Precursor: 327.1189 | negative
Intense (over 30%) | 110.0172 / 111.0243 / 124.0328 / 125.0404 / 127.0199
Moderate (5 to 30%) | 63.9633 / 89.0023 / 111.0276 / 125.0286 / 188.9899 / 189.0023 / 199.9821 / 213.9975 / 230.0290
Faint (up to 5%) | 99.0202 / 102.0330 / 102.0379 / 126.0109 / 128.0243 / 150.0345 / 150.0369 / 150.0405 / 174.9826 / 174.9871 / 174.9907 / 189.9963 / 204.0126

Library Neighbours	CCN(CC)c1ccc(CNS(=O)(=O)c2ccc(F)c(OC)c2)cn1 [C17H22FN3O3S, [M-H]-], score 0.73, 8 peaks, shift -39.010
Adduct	[M-H]-
Formula	C15H21FN2O3S
Fragments	230.0290 C9H9FNO3S-, 213.9975 C8H5FNO3S-, 125.0404 C7H6FO-, 124.0328 C7H5FO-, 110.0172 C6H3FO-
Groups	methoxy; tertiary amine; sulfonamide; benzene ring; piperidine; aryl fluoride
Smiles	C=CCN1CCC(NS(=O)(=O)c2ccc(F)c(OC)c2)CC1
Instrument	Bruker timsTOF Pro 2
Collision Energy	60 eV
Ccs	179.5
